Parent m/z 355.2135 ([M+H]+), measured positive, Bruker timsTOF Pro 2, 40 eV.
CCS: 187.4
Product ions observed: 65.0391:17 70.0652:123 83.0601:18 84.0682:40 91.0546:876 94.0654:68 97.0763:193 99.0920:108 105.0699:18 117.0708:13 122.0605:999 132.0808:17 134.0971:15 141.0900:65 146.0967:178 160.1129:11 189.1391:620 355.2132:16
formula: C20H26N4O2
groups: amide; methoxy; tertiary amine; benzene ring; pyridine; piperazine
smiles: COc1ccc(CNC(=O)CN2CCN(Cc3ccccc3)CC2)cn1
